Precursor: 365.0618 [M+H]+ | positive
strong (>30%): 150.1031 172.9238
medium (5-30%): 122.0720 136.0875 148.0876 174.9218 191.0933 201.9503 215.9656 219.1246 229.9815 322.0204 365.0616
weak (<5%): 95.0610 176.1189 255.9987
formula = C15H17BrN4O2
precursor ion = C15H18BrN4O2+
fragments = 229.9815 C8H9BrNO2+; 201.9503 C6H5BrNO2+; 172.9238 C5H2BrO2+; 150.1031 C8H12N3+; 122.0720 C6H8N3+
groups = amide; furan; aryl bromide
smiles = N1(C(=O)c2cc(Br)co2)CCCN(c2ccc(C)nn2)CC1
instrument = Bruker timsTOF Pro 2
collision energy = 40 eV
ccs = 171.3
